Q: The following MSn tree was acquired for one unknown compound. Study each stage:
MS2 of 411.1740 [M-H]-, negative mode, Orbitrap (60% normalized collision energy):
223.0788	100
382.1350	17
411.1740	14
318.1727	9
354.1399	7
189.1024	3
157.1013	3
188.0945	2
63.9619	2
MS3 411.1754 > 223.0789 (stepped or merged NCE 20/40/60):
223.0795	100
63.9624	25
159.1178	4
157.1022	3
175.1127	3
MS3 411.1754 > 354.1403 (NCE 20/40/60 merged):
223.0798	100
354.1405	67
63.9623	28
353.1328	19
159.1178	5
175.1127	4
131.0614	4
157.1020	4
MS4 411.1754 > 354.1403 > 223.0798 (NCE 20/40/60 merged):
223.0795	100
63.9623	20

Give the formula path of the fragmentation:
C23H27N2O3S- -(C11H12N2O)-> C12H15O2S-
C23H27N2O3S- -(C3H5O)-> C20H22N2O2S- -(C8H7N2)-> C12H15O2S-
- Determine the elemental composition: C23H28N2O3S
- Annotated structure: CCN1C(=O)CCc2cc(NS(=O)(=O)c3ccc(C4CCCCC4)cc3)ccc21
- Which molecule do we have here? 4-CYCLOHEXYL-N-(1-ETHYL-2-OXO-1,2,3,4-TETRAHYDROQUINOLIN-6-YL)BENZENE-1-SULFONAMIDE
